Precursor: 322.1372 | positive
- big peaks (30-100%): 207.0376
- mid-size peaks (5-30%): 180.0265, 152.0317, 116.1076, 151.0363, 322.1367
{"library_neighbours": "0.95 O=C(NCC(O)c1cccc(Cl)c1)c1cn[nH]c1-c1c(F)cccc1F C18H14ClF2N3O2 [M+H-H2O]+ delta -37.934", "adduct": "[M+H]+", "formula": "C16H17F2N3O2", "smiles": "CC1COCCN(C(=O)c2c[nH]nc2-c2c(F)cccc2F)C1", "instrument": "Bruker timsTOF Pro 2", "collision_energy": "20/40/60 eV combined", "ccs": "166.9"}
